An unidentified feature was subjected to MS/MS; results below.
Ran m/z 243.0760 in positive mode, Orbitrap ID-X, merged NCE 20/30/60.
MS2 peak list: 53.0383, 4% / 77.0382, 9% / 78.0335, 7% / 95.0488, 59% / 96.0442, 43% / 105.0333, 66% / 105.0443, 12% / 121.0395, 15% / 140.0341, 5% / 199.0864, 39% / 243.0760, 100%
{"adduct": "[M+H]+", "neutral_mass": "242.0691", "precursor_ion": "C13H11N2O3+", "fragments": "199.0864 C12H11N2O+; 105.0333 C7H5O+; 96.0442 C5H6NO+", "neutral_losses": "CO2 (carbon dioxide) to 199.0864", "diagnostic_ions": "105.0333 = benzoyl, 77.0382 = phenyl", "formula": "C13H10N2O3", "rdbe": "10", "groups": "carboxylic acid, amide, benzene ring, pyridine", "smiles": "O=C(O)c1ccncc1NC(=O)c1ccccc1", "name": "3-benzamidopyridine-4-carboxylic acid"}
